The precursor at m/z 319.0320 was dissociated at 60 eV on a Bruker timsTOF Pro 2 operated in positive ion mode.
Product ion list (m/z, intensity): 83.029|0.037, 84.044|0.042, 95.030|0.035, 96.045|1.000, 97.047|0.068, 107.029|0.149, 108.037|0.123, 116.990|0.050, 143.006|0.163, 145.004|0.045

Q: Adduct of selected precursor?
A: [M+H]+
Q: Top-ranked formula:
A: C12H12ClFN2O3S
Q: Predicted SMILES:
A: Cc1cnc(CNS(=O)(=O)c2cc(C)c(F)cc2Cl)o1
